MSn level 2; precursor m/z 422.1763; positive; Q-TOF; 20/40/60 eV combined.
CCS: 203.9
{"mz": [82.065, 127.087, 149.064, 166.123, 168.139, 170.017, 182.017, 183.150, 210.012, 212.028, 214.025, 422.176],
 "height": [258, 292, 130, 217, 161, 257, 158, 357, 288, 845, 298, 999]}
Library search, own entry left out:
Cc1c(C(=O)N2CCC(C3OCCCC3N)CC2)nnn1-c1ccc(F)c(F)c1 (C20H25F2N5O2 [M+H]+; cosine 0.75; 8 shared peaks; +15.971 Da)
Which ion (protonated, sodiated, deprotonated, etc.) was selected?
[M+H]+
If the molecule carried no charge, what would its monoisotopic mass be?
421.1681
Formulas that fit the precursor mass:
C20H25ClFN5O2 (+2.2 ppm), C13H33ClN5O4PS (+2.6 ppm), C18H29FNO7P (+5.8 ppm), C15H28ClN7O3S (+6.5 ppm), C21H20FN7O2 (+6.6 ppm); 139 CHNOPSFCl formulas within 10 ppm
Elemental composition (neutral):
C20H25ClFN5O2
Which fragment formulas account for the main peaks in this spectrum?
183.150 C10H19N2O+, 168.139 C10H18NO+, 82.065 C5H8N+
Putative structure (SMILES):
C1CN(C(=O)c2nnn(-c3ccc(F)c(Cl)c3)c2C)CCC1C1OCCCC1N
Common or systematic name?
2-{1-[1-(3-chloro-4-fluorophenyl)-5-methyl-1H-1,2,3-triazole-4-carbonyl]piperidin-4-yl}oxan-3-amine
